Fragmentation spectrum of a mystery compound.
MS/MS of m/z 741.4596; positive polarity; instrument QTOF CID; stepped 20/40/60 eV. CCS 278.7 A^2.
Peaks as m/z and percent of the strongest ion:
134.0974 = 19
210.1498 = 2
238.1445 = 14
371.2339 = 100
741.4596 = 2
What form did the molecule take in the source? [2M+H]+
Q: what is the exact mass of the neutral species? 370.2256
Which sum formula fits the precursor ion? C44H61N4O6+
Exercise: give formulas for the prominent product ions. 371.2339 C22H31N2O3+, 238.1445 C13H20NO3+, 134.0974 C9H12N+
What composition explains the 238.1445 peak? C13H20NO3+
Formula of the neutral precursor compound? C22H30N2O3
Anyone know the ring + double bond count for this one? 9
Present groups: amide, lactam, benzene ring, piperidine
Structure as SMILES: Cc1cccc(N2CC(C(=O)N3CCC(C4CCOC4)CC3)CC2=O)c1C
